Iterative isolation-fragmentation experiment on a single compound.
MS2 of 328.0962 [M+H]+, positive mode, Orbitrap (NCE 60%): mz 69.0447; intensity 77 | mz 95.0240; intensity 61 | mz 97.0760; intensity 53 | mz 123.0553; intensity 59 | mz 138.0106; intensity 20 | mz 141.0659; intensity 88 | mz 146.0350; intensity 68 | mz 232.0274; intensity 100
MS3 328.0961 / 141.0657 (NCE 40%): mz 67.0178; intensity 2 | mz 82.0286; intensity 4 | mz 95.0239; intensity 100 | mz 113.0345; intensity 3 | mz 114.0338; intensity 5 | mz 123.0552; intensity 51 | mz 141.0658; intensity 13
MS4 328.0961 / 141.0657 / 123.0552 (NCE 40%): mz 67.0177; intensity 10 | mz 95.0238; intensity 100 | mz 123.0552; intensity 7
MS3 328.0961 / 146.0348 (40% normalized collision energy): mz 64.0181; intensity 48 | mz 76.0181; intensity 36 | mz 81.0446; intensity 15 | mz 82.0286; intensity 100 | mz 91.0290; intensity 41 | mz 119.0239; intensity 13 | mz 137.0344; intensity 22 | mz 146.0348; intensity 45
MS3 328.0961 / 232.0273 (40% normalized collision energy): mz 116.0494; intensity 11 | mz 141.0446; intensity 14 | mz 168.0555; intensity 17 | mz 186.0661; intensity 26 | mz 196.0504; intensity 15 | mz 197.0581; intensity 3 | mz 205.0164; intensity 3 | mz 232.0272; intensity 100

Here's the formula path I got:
C16H15ClN5O+, minus C5H8N2 gives C11H7ClN3O+
Assigned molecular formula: C16H14ClN5O
So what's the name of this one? N-[2-(3-chlorophenyl)pyrimidin-5-yl]-1-ethyl-1H-pyrazole-3-carboxamide
Identify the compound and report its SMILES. CCn1ccc(C(=O)Nc2cnc(-c3cccc(Cl)c3)nc2)n1
